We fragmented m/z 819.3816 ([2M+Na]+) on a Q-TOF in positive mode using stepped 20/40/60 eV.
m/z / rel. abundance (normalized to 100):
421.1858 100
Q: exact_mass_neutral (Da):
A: 398.1954
Q: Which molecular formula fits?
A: C21H26N4O4
